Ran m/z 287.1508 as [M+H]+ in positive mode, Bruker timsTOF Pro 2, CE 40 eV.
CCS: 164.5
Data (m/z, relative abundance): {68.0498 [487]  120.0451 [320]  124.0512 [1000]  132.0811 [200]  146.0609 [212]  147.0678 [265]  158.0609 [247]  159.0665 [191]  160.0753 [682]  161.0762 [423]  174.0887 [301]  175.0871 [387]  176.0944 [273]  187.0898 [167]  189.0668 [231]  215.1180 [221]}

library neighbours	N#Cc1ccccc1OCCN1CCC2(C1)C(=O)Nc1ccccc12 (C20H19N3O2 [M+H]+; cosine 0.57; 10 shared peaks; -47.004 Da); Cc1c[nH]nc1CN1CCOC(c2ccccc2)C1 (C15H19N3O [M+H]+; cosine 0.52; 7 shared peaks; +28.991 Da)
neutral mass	286.1430
formula	C15H18N4O2
precursor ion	C15H19N4O2+
fragments	160.0753 C10H10NO+, 147.0678 C7H7N4+, 124.0512 C5H6N3O+, 120.0451 C7H6NO+, 68.0498 C4H6N+
smiles	Cc1c(C(=O)N2CC(C)(C)Oc3ccccc32)nnn1C
